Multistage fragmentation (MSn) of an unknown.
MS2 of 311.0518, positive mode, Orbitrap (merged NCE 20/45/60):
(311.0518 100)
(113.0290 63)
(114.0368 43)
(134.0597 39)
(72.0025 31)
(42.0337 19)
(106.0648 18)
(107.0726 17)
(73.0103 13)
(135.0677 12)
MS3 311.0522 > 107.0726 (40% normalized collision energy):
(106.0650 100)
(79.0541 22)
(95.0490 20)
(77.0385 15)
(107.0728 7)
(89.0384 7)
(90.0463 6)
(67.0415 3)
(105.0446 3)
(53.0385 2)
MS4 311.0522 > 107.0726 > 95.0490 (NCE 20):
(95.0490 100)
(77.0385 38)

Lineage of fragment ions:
C13H15N2O3S2+ -(C6H6NO3S2)-> C7H9N+
Adduct: [M+H]+
Formula: C13H14N2O3S2
Smiles: Cc1nc(C)c(S(=O)(=O)Nc2ccc3c(c2)COC3)s1
